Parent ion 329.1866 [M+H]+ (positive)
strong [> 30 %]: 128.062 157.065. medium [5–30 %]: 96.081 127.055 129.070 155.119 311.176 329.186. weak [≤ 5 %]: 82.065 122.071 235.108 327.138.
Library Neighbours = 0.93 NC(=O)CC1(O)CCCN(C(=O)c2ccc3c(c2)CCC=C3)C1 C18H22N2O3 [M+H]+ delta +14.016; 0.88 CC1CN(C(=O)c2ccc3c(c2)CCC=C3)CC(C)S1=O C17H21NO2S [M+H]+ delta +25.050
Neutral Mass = 328.1787
Formula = C19H24N2O3
Rdbe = 9
Smiles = CNC(=O)CC1(O)CCCN(C(=O)c2ccc3c(c2)CCC=C3)C1
Instrument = Bruker timsTOF Pro 2
Collision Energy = 20/40/60 eV combined
Ccs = 180.5
